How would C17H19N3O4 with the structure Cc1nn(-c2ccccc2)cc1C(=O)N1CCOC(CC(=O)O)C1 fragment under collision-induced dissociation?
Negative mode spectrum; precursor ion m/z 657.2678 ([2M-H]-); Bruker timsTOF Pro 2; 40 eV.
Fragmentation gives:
peak_list = [
    (328.1301, 1.00, "C17H18N3O4-"),
    (201.0671, 0.22),
    (157.0773, 0.03, "C10H9N2-"),
    (244.1105, 0.02, "C13H14N3O2-")
]
CCS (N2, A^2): 242.7
